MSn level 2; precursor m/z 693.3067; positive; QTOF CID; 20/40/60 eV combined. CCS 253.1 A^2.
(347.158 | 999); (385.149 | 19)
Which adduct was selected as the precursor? [2M+H]+
Monoisotopic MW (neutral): 346.1493
Predicted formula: C19H20F2N2O2
